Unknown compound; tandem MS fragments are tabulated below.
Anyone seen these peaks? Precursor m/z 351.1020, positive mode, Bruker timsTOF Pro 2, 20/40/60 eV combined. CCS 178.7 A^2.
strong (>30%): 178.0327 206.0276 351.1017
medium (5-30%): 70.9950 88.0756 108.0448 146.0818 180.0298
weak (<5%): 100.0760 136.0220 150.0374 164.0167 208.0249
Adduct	[M+H]+
Formula	C16H18N2O5S
Name	2-(morpholin-4-yl)-2-oxoethyl 2-[2-(5-methylfuran-2-yl)-1,3-thiazol-4-yl]acetate
Smiles	Cc1ccc(-c2nc(CC(=O)OCC(=O)N3CCOCC3)cs2)o1
